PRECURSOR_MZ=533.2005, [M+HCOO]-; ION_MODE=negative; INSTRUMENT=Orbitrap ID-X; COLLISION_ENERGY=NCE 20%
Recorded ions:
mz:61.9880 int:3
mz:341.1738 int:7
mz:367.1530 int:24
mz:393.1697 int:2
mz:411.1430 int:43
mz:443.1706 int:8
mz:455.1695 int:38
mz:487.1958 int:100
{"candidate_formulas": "C16H33ClF4N4O6 (-0.4 ppm), C20H30F2N6O4S (+1.2 ppm), C14H32F4N6O6S (-3.5 ppm), C14H33Cl2F3N8O3 (+3.7 ppm), C26H32O9 (-4.8 ppm); 137 CHNOPSFCl formulas within 5 ppm", "formula": "C26H32O9", "class": "Steroids and steroid derivatives / Steroid lactones", "smiles": "C=C1CC2C3(C)C(=C(O)C(=O)C2(C)C2(C(=O)OC)C(=O)C(C)OC(=O)C12C)C(C)(C)C(=O)CC3O"}
